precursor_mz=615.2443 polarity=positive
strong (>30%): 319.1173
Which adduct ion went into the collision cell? [2M+Na]+
Chemical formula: C16H16N4O2
What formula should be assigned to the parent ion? C32H32N8NaO4+
Write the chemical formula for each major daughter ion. 319.1173 C16H16N4NaO2+
Instrument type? Bruker timsTOF Pro 2
Energy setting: 20 eV
CCS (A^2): 239.1
